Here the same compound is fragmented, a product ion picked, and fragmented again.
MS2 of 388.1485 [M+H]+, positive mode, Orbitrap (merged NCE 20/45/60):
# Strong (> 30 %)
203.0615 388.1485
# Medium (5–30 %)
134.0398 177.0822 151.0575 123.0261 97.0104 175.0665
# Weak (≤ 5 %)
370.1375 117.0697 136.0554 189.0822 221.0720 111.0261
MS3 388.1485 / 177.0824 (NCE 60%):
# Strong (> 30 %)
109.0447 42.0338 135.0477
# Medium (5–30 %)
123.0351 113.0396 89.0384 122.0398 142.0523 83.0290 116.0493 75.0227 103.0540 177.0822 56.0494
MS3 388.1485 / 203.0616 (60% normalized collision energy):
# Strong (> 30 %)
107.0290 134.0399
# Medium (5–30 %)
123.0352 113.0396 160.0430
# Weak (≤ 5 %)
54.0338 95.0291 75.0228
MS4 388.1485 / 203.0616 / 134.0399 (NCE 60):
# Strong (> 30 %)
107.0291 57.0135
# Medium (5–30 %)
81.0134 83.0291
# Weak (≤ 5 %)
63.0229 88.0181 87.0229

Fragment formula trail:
C20H23FN3O2S+, minus C10H13NO2S gives C10H10FN2+
C20H23FN3O2S+, minus C9H15NOS gives C11H8FN2O+
1. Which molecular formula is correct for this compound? C20H22FN3O2S
2. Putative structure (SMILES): Cn1nc(-c2ccc(F)cc2)cc1C(=O)NCCC(CCO)c1cccs1
